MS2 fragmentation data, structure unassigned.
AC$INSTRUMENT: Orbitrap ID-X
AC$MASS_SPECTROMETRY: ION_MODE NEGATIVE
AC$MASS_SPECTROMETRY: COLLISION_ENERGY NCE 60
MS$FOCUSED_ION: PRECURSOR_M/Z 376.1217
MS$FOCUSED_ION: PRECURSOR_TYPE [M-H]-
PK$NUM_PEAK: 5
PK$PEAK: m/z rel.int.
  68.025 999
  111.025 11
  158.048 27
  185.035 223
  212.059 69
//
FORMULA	C20H16FN5O2
GROUPS	amide, benzene ring, pyridine, aryl fluoride
SMILES	O=C(CCn1ccnn1)Nc1ccc(Oc2ccc(F)cc2)c2ccncc12
